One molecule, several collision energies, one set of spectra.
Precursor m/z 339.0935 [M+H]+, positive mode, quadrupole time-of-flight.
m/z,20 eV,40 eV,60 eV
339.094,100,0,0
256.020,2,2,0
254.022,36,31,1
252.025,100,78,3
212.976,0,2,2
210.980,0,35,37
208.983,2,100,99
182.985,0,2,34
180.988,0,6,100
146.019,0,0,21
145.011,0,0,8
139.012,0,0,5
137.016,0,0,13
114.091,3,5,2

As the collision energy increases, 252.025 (C12H11ClNOS+) gives way to 180.988 (C9H6ClS+) as the dominant ion.
Which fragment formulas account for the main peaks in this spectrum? 252.025 C12H11ClNOS+, 208.983 C10H6ClOS+, 180.988 C9H6ClS+, 146.019 C9H6S+
Which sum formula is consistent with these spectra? C16H19ClN2O2S
Write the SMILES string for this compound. Cc1ccc2c(Cl)c(C(=O)NCCN3CCOCC3)sc2c1
